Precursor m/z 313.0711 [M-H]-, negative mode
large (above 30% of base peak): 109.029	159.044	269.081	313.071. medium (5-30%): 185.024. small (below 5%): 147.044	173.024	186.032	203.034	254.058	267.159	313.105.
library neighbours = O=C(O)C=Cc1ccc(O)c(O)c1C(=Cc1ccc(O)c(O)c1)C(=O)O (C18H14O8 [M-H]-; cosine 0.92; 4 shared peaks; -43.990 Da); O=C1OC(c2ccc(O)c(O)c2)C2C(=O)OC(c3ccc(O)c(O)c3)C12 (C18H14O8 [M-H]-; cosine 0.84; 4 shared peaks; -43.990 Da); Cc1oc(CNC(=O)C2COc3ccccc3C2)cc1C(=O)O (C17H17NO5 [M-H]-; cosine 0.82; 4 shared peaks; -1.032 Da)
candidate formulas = C17H14O6 (-2.1 ppm), C10H14N6O4S (-4.3 ppm), C18H18OS2 (-4.9 ppm), C13H16ClFN4S (+4.9 ppm); 35 CHNOPSFCl formulas within 5 ppm
formula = C17H14O6
fragments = 269.081 C16H13O4-; 203.034 C11H7O4-; 185.024 C11H5O3-; 159.044 C10H7O2-; 147.044 C9H7O2-; 109.029 C6H5O2-
name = salvianolic acid F
smiles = O=C(O)C=Cc1ccc(O)c(O)c1C=Cc1ccc(O)c(O)c1
main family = Lamiaceae
instrument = Orbitrap ID-X
collision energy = 20% (normalized)
